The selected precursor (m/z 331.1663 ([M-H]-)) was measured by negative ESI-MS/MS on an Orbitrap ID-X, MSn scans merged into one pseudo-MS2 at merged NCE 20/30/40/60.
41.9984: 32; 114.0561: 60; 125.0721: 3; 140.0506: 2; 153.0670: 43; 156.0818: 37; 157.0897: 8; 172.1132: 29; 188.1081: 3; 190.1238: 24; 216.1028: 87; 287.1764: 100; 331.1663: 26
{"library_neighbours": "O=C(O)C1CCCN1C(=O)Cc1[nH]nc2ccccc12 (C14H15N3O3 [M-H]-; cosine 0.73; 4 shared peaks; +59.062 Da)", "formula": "C18H24N2O4", "fragments": "287.1764 C17H23N2O2-; 216.1028 C13H14NO2-; 114.0561 C5H8NO2-", "neutral_losses": "CO2 (carbon dioxide) to 287.1764", "groups": "carboxylic acid; amide; benzene ring", "smiles": "CC(C)(C)c1ccc(C(=O)NCC(=O)NC(C(=O)O)C2CC2)cc1"}
